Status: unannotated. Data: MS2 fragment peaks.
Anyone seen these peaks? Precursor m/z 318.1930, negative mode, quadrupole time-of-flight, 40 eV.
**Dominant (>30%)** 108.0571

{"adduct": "[M-H]-", "formula": "C16H25N5O2", "smiles": "Cc1nccc(NC(=O)NC2CCN(C(=O)CC(C)C)CC2)n1", "name": "3-[1-(3-methylbutanoyl)piperidin-4-yl]-1-(2-methylpyrimidin-4-yl)urea"}
